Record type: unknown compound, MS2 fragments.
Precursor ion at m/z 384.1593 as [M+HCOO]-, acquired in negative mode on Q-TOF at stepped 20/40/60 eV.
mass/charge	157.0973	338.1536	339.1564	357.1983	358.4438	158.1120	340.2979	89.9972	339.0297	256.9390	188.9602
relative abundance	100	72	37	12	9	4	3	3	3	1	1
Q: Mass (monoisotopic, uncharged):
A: 339.1617
Q: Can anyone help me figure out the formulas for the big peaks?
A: 338.1536 C16H24N3O3S-, 157.0973 C7H13N2O2-
Q: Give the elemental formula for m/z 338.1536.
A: C16H24N3O3S-
Q: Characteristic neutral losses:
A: CH2O2 (formic acid from the adduct) to 338.1536
Q: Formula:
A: C16H25N3O3S
Q: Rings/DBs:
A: 6
Q: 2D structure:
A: COCC(=O)N1CCN(C(=O)NC(C)c2cc(C)sc2C)CC1
